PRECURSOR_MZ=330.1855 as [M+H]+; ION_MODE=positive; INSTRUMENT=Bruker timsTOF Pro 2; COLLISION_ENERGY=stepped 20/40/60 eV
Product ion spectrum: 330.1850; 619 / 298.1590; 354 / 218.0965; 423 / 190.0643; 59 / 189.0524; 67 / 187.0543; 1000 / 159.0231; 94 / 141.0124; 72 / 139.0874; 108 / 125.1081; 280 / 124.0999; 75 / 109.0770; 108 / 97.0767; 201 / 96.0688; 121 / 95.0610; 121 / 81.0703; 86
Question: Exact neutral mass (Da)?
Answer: 329.1773
Question: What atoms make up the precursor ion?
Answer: C15H28N3O3S+
Question: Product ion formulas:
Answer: 298.1590 C14H24N3O2S+, 218.0965 C8H16N3O2S+, 125.1081 C7H13N2+
Question: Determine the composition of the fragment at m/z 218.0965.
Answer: C8H16N3O2S+
Question: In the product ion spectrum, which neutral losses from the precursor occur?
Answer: CH4O (methanol) to 298.1590
Question: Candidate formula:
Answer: C15H27N3O3S
Question: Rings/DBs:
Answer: 4
Question: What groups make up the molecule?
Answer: methoxy, sulfonamide, pyrazole
Question: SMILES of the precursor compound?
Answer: CCn1nc(C)c(S(=O)(=O)N(C)C2CCC(OC)CC2)c1C
Question: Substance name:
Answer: 1-ethyl-N-(4-methoxycyclohexyl)-N,3,5-trimethyl-1H-pyrazole-4-sulfonamide
